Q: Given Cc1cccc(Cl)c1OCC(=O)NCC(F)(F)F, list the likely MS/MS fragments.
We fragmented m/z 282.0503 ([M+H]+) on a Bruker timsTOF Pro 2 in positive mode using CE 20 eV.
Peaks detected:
(112.038,0.02) | (125.016,0.05) | (127.032,0.03) | (140.033,0.08) | (141.040,0.06) | (142.019,0.06) | (155.027,1.00) | (282.051,0.06)
Collision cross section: 156.6
